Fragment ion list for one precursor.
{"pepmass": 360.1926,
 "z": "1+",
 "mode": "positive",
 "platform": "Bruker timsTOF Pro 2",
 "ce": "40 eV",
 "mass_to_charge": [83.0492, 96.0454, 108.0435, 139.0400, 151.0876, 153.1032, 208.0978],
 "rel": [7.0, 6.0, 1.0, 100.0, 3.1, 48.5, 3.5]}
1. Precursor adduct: [M+H]+
2. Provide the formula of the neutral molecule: C19H25N3O4
3. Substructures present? amide; alcohol; tertiary amine; pyridine; pyrrolidine; furan
4. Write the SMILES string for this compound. Cc1cc(CO)oc1C(=O)N1CCC(Oc2ccnc(CN(C)C)c2)C1
